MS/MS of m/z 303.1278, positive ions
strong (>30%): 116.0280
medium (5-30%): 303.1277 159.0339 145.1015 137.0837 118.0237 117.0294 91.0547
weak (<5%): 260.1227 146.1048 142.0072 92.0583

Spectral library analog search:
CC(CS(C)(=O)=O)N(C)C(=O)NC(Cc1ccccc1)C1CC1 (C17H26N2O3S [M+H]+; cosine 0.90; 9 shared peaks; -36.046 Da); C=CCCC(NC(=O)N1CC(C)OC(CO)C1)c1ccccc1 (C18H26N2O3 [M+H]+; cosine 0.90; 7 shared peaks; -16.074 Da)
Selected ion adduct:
[M+H]+
Give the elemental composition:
C15H18N4OS
Key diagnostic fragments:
91.0547 = benzyl/tropylium
Suggested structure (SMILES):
Cc1nnc(NC(=O)NC(Cc2ccccc2)C2CC2)s1
Which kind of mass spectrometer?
Bruker timsTOF Pro 2
Which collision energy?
20 eV
CCS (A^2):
167.1
